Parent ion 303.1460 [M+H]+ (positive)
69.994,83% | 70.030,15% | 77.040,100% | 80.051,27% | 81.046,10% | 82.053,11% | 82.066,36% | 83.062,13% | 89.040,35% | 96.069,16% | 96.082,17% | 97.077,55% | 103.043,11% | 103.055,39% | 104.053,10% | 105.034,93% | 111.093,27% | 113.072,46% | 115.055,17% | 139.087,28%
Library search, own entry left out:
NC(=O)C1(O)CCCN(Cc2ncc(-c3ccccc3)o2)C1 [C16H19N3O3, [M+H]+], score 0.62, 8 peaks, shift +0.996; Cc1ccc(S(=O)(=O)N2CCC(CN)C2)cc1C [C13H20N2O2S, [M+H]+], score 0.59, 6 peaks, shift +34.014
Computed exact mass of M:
302.1379
Formula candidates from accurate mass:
C8H24ClN6O2P (+0.1 ppm), C14H26Cl2F2 (+2.5 ppm), C15H18N4O3 (+2.8 ppm), C14H22O7 (+7.2 ppm); 31 CHNOPSFCl formulas within 10 ppm
Proposed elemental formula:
C15H18N4O3
Elucidated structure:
CN1CCN(C(=O)c2nnc(-c3ccccc3)o2)CC1CO
Instrument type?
Bruker timsTOF Pro 2
Which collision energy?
60 eV
Collision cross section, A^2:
178.1
